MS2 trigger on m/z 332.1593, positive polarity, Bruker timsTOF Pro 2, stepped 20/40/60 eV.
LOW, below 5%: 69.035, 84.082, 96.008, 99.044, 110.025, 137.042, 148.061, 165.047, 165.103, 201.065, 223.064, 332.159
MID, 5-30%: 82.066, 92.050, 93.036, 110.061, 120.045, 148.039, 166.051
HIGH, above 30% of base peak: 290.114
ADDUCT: [M+H]+
NEUTRAL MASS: 331.1532
FORMULA: C17H21N3O4
FRAGMENTS: 290.114 C14H16N3O4+; 148.039 C8H6NO2+; 120.045 C7H6NO+; 93.036 C6H5O+; 92.050 C6H6N+
NAME: 6-(4-cyclopropanecarbonyl-2,2-dimethylpiperazine-1-carbonyl)pyridine-3-carboxylic acid
SMILES: CC1(C)CN(C(=O)C2CC2)CCN1C(=O)c1ccc(C(=O)O)cn1
